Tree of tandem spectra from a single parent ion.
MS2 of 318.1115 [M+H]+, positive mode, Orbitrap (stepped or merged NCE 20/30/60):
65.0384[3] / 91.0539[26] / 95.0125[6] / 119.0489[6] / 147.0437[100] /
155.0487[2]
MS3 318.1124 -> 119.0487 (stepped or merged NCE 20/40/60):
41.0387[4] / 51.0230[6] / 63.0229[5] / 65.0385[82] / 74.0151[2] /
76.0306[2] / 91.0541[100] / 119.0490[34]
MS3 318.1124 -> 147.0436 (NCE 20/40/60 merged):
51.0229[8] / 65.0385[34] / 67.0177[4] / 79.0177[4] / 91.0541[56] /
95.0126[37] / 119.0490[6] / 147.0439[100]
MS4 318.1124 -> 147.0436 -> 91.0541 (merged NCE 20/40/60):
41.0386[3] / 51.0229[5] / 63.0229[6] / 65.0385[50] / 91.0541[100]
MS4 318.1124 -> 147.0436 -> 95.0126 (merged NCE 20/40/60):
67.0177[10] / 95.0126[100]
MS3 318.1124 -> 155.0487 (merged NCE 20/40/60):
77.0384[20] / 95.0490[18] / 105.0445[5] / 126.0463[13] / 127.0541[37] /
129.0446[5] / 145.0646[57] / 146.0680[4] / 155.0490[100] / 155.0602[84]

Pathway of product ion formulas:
C20H16NO3+ -(C12H9NO2)-> C8H7O+
C20H16NO3+ -(C11H9NO)-> C9H7O2+ -(C2O2)-> C7H7+
C20H16NO3+ -(C11H9NO)-> C9H7O2+ -(C4H4)-> C5H3O2+
C20H16NO3+ -(C9H9NO2)-> C11H7O+
Formula: C20H15NO3
Smiles: O=C(NCc1ccc(-c2ccoc2)o1)c1cccc2ccccc12
Name: N-([2,3'-bifuran]-5-ylmethyl)-1-naphthamide
